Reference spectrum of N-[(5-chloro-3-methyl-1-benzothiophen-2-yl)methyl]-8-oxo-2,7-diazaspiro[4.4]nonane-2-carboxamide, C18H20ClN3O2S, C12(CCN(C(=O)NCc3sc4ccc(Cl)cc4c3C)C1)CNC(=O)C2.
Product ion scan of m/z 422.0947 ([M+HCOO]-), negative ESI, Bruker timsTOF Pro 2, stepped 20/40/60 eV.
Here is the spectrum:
s (> 30 %): 180.988,376.090
m (5–30 %): 137.073,194.093
w (≤ 5 %): 182.093,235.992,377.083
